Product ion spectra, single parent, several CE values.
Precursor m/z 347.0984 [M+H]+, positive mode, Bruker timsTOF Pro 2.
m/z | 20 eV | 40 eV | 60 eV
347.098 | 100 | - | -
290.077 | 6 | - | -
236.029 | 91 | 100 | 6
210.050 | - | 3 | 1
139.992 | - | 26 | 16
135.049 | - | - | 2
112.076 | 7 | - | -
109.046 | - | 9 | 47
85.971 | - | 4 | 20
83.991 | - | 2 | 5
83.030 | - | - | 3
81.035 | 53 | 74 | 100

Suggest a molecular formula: C16H15FN4O2S
SMILES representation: CN(Cc1ccco1)C(=O)Nc1nnc(Cc2cccc(F)c2)s1
